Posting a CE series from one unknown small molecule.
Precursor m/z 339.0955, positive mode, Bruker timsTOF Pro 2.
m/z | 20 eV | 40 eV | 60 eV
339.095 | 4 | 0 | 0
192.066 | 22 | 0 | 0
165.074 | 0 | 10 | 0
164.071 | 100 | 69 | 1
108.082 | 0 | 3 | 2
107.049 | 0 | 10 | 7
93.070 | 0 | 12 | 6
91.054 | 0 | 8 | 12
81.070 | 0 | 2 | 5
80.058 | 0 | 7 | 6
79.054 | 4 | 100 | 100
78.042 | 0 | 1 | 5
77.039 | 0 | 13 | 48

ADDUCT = [M+H]+
FRAGMENTS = 192.066 C10H10NO3+; 107.049 C7H7O+; 93.070 C7H9+; 91.054 C7H7+; 79.054 C6H7+; 77.039 C6H5+
FORMULA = C16H13F3N2O3
SMILES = O=C(CN1C(=O)C2CC=CCC2C1=O)Nc1ccc(F)c(F)c1F
